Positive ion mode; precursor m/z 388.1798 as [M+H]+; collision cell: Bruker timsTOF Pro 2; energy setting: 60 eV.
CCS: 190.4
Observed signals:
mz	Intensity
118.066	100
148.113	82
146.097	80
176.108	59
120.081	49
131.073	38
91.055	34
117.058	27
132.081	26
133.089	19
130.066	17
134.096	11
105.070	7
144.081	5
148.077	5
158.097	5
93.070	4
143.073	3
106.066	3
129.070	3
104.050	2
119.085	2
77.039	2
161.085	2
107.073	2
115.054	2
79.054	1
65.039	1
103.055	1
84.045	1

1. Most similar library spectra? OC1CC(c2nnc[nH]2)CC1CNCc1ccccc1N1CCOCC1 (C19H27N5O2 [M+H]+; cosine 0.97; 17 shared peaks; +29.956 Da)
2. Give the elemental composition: C21H26ClN3O2
3. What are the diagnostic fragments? 91.055 = benzyl/tropylium
4. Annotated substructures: amide; tertiary amine; aniline nitrogen; benzene ring; morpholine; aryl chloride
5. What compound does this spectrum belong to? N-(3-chlorophenyl)-3-[methyl({[2-(morpholin-4-yl)phenyl]methyl})amino]propanamide
6. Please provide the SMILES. CN(CCC(=O)Nc1cccc(Cl)c1)Cc1ccccc1N1CCOCC1
